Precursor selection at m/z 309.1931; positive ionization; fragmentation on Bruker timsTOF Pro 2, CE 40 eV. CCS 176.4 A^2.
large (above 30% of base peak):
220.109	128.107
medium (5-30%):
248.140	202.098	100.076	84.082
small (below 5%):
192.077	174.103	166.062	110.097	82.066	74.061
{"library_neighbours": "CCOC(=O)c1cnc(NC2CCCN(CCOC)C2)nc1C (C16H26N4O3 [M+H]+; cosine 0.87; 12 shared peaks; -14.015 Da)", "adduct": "[M+H]+", "formula": "C15H24N4O3", "precursor_ion": "C15H25N4O3+", "fragments": "220.109 C11H14N3O2+, 202.098 C11H12N3O+, 128.107 C7H14NO+, 100.076 C5H10NO+, 84.082 C5H10N+", "diagnostic_ions": "84.082 = tetrahydropyridinium (piperidine type)", "rdbe": "6", "smiles": "CCOC(=O)c1cnc(NC2CCCN(CCO)C2)nc1C"}
